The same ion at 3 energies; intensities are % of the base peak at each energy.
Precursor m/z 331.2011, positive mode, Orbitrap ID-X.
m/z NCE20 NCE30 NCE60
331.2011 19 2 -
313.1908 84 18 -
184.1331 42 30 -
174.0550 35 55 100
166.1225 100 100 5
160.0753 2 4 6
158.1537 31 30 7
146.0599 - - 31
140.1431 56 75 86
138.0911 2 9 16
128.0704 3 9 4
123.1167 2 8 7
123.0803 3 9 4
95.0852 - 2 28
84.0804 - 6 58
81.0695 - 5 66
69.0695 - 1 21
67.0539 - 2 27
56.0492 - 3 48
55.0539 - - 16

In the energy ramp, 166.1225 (C10H16NO+) starts as the base peak and 174.0550 (C10H8NO2+) ends as it.
Question: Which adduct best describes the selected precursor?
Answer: [M+H]+
Question: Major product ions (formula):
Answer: 313.1908 C19H25N2O2+, 184.1331 C10H18NO2+, 174.0550 C10H8NO2+, 166.1225 C10H16NO+, 158.1537 C9H20NO+, 146.0599 C9H8NO+, 140.1431 C9H18N+, 138.0911 C8H12NO+
Question: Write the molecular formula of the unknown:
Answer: C19H26N2O3
Question: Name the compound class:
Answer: Indoles and derivatives / Indolecarboxylic acids and derivatives
Question: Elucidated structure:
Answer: COc1ccc2[nH]c(C(=O)N3CCC(CC(C)(C)O)CC3)cc2c1
